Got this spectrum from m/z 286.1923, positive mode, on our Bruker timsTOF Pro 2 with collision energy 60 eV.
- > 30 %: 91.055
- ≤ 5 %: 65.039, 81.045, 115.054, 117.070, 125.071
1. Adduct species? [M+H]+
2. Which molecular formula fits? C17H23N3O
3. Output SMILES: OC(CNC(c1ccccc1)C1CCC1)Cn1cccn1
